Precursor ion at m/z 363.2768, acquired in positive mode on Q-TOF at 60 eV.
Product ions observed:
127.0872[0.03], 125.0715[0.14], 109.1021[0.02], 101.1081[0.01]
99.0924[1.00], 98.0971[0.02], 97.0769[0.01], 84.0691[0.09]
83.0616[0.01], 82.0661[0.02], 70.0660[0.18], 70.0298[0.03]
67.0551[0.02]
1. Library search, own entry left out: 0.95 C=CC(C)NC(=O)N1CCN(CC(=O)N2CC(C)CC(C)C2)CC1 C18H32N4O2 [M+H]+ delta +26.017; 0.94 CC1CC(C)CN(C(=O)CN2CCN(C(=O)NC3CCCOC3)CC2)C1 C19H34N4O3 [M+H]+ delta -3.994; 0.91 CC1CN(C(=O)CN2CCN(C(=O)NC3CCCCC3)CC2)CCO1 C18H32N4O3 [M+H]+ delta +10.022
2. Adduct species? [M+H]+
3. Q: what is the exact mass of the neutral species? 362.2682
4. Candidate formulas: C13H34N10S (+1.8 ppm), C20H34N4O2 (+3.7 ppm), C20H42OS2 (+5.0 ppm), C17H38N4O2S (-5.6 ppm), C15H32F2N8 (-6.3 ppm); 12 CHNOPSFCl formulas within 10 ppm
5. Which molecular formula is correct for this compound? C20H34N4O2
6. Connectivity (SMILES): O=C(CN1CCN(C(=O)NCCC2=CCCCC2)CC1)N1CCCCC1
7. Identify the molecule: N-[2-(cyclohex-1-en-1-yl)ethyl]-4-[2-oxo-2-(piperidin-1-yl)ethyl]piperazine-1-carboxamide
